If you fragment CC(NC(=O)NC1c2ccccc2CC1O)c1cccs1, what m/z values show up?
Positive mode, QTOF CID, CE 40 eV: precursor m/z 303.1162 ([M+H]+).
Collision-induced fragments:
77.039;5
79.055;4
91.055;6
103.055;3
105.070;25
111.027;69
115.054;4
133.065;100
